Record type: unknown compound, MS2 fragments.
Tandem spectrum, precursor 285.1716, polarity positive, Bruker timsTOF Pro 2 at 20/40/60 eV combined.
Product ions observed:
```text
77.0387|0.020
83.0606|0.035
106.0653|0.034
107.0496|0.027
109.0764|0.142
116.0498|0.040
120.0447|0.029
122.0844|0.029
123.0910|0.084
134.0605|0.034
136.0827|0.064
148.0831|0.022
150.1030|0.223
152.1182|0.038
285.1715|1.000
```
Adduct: [M+H]+
Formula: C16H20N4O
Groups: phenol, aniline nitrogen, benzene ring, piperazine, pyrimidine
Smiles: Cc1cc(N2CCN(c3ccc(O)cc3)CC2)nc(C)n1
Name: 4-[4-(2,6-dimethylpyrimidin-4-yl)piperazin-1-yl]phenol
